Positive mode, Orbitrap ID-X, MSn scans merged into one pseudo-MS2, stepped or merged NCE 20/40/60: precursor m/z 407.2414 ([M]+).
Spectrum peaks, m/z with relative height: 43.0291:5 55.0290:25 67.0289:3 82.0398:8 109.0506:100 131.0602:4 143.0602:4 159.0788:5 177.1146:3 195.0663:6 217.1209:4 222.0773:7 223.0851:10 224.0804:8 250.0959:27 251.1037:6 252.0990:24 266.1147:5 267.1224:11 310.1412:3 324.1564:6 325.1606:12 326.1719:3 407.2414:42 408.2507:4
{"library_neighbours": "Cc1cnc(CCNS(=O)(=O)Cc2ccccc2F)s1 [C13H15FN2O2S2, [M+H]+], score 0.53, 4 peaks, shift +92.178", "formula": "C22H29N7O", "rdbe": "12", "class": "Morpholines", "smiles": "Cc1cc(N2CCOCC2)ccc1Nc1nc(NC2CCCCC2)c2[nH]cnc2n1"}
